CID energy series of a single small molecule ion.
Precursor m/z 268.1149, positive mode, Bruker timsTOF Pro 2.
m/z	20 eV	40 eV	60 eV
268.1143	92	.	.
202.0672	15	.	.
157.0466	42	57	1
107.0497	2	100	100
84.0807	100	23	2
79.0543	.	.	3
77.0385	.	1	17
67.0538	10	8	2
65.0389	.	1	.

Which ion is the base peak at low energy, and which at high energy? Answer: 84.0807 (C5H10N+) and 107.0497 (C7H7O+), respectively.
- PRECURSOR_TYPE: [M+H-CH3OH]+
- Which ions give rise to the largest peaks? 202.0672 C9H10F2NO2+, 157.0466 C8H7F2O+, 107.0497 C7H7O+, 84.0807 C5H10N+, 77.0385 C6H5+
- Which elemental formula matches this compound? C15H19F2NO3
- SMILES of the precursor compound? COCC1CCC1NC(=O)Cc1ccc(OC(F)F)cc1
- What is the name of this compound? 2-[4-(difluoromethoxy)phenyl]-N-[(1R,2S)-2-(methoxymethyl)cyclobutyl]acetamide
